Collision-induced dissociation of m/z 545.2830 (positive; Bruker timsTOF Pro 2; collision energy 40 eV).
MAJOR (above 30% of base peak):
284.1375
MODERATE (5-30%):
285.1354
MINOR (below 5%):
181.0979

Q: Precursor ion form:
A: [2M+Na]+
Q: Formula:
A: C14H19N3O2
Q: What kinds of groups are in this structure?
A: amide; morpholine
Q: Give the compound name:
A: 9-(5-methylpyrazine-2-carbonyl)-6-oxa-9-azaspiro[4.5]decane
Q: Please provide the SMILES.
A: Cc1cnc(C(=O)N2CCOC3(CCCC3)C2)cn1
